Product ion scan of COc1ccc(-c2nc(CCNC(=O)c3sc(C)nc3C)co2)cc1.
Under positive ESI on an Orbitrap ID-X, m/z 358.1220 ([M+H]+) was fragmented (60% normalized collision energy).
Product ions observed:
strong (>30%): 134.060 [C8H8NO+] 112.021 [C5H6NS+] 140.016 [C6H6NOS+] 69.033 70.995
medium (5-30%): 174.092 [C11H12NO+] 202.087 [C12H12NO2+] 135.044
